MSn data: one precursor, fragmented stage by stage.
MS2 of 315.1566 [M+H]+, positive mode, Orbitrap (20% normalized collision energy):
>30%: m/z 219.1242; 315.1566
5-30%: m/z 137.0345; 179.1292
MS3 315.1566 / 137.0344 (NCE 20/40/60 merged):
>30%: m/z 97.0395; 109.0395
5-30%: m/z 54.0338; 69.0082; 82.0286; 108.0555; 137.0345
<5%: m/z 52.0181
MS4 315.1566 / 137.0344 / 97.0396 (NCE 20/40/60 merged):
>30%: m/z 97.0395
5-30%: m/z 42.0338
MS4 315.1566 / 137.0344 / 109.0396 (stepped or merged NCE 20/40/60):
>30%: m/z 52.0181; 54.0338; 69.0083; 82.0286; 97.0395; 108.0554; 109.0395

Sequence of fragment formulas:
C15H19N6O2+, minus C9H14N4 gives C6H5N2O2+, minus C2O gives C4H5N2O+
C15H19N6O2+, minus C9H14N4 gives C6H5N2O2+, minus CO gives C5H5N2O+
formula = C15H18N6O2
smiles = O=C(COc1ncccn1)NCc1nccc(N2CCCC2)n1
